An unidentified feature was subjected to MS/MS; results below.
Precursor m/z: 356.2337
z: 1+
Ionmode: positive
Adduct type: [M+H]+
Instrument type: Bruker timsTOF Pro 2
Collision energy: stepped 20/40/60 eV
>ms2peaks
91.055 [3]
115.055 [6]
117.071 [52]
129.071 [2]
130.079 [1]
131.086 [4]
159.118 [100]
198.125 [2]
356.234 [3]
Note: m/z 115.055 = C9H7+. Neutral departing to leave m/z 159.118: C9H15N3O2. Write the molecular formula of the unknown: C21H29N3O2. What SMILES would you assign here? CC(C)c1noc(CCCC(=O)NC2c3ccccc3CCC2(C)C)n1. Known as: N-(2,2-dimethyl-1,2,3,4-tetrahydronaphthalen-1-yl)-4-[3-(propan-2-yl)-1,2,4-oxadiazol-5-yl]butanamide.
